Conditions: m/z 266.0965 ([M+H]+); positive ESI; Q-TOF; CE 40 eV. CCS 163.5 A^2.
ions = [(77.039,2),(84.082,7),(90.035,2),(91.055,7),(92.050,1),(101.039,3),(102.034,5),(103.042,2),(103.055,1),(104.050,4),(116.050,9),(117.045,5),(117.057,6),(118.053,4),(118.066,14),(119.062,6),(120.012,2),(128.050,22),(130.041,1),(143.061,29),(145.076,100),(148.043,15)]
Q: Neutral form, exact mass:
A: 265.0885
Q: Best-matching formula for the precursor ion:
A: C12H16N3O2S+
Q: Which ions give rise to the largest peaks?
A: 148.043 C5H10NO2S+; 145.076 C9H9N2+; 143.061 C9H7N2+; 128.050 C9H6N+; 118.066 C8H8N+
Q: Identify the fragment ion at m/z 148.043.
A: C5H10NO2S+
Q: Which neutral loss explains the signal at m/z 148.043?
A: C7H6N2
Q: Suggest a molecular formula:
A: C12H15N3O2S
Q: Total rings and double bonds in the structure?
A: 7
Q: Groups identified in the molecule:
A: aniline nitrogen, nitrile, sulfonamide, benzene ring
Q: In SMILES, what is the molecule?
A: N#Cc1ccc(NCCN2CCCS2(=O)=O)cc1
